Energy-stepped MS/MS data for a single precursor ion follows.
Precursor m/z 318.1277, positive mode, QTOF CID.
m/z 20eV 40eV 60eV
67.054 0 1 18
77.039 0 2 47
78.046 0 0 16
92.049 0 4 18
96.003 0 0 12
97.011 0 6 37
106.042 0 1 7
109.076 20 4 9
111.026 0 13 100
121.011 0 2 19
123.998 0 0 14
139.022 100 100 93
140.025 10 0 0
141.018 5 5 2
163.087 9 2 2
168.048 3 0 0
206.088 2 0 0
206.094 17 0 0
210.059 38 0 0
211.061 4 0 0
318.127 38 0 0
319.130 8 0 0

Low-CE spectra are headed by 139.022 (C7H7OS+); high-CE spectra are headed by 111.026 (C6H7S+).
Adduct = [M+H]+
Formula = C16H19N3O2S
Smiles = C(=O)(NCCC(=O)NCc1cccnc1)c1sccc1CC
